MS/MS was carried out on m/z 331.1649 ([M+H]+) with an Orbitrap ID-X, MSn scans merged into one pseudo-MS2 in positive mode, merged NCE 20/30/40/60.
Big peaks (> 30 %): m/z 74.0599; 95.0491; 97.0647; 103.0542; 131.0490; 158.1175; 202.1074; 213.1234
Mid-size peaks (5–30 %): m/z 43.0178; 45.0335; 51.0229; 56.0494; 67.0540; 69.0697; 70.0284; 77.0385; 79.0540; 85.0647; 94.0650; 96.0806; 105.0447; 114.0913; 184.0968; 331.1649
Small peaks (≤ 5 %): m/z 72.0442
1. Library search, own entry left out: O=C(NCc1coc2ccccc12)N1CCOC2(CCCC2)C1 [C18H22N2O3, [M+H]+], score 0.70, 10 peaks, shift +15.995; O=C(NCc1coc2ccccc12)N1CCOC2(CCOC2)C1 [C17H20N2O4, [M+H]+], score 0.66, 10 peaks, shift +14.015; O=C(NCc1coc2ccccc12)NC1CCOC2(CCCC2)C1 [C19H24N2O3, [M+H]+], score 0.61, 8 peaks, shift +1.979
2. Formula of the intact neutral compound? C18H22N2O4
3. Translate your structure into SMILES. O=C(NCc1coc2ccccc12)N1CCOC2(CCCOC2)C1
